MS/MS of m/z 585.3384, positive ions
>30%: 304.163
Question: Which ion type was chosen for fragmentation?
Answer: [2M+Na]+
Question: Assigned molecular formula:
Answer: C14H23N3O3
Question: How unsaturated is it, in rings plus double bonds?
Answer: 5
Question: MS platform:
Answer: Bruker timsTOF Pro 2
Question: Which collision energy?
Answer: 40 eV
Question: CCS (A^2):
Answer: 241.3
